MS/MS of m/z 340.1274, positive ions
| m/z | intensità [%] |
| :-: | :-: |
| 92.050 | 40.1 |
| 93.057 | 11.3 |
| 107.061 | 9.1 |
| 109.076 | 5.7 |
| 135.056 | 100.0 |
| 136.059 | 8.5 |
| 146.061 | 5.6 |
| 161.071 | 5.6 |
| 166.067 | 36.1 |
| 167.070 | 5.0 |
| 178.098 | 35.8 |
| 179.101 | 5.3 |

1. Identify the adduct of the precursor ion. [M+H]+
2. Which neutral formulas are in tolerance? C16H16F3N3O2 (+2.0 ppm), C12H23Cl2N5O2 (-8.1 ppm), C11H14F5N7 (-8.7 ppm); 64 CHNOPSFCl formulas within 10 ppm
3. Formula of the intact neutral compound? C16H16F3N3O2
4. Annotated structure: O=C(NCCOc1ccccc1C(F)(F)F)NCc1cccnc1
5. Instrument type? Bruker timsTOF Pro 2
6. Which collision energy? 40 eV
7. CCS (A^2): 169.7
